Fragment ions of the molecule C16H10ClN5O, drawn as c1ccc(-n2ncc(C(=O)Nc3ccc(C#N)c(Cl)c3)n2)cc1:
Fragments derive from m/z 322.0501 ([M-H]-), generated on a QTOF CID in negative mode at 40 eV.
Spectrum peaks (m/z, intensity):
92.051 (100, C6H6N-), 115.029 (5, C7H3N2-), 117.046 (50, C7H5N2-), 144.056 (5, C8H6N3-), 151.007 (18, C7H4ClN2-), 176.987 (5, C8H2ClN2O-)
CCS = 177.4
